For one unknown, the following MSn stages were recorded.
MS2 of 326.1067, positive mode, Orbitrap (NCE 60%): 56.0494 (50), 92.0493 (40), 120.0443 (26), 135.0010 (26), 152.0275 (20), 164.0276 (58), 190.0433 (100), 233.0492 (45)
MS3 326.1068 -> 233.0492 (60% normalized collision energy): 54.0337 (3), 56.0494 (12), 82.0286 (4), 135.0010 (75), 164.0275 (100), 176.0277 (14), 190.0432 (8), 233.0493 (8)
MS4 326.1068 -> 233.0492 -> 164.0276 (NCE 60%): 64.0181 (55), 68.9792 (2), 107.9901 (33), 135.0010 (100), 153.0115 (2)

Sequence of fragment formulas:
C16H16N5OS+ -(C6H7N)-> C10H9N4OS+ -(C3H3NO)-> C7H6N3S+
Precursor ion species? [M+H]+. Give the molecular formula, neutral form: C16H15N5OS. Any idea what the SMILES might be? O=C(Cc1cccnc1)NC1CN(c2ncnc3ccsc23)C1.
